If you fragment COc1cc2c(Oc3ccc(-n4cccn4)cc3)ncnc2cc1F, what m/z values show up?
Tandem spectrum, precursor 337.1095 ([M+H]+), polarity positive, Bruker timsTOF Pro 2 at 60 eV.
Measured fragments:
140.0509:100  116.0498:85  113.0400:80  143.0605:76 [C9H7N2+]  97.0326:55  106.0292:52  80.0137:37  117.0485:36  125.0275:34  142.0527:33 [C9H6N2+]  89.0389:31  170.0715:31  108.0248:22  180.0332:17 [C8H5FN2O2+]  78.0343:15  168.0461:14
CCS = 184.0
